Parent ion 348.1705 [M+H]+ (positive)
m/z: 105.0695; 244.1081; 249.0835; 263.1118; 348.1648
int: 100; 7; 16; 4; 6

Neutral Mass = 347.1634
Candidate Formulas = C21H21N3O2 (-0.4 ppm), C13H23ClFN7O (-1.3 ppm), C18H25ClF3N (+1.3 ppm), C15H26ClF4NO (-2.0 ppm); 23 CHNOPSFCl formulas within 5 ppm
Formula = C21H21N3O2
Fragments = 244.1081 C13H14N3O2+; 105.0695 C8H9+
Groups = amide, benzene ring
Smiles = c1cc(C)ccc1Cn1nc(C(=O)NC(C)c2ccccc2)ccc1=O
Instrument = Orbitrap ID-X
Collision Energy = 20% (normalized)
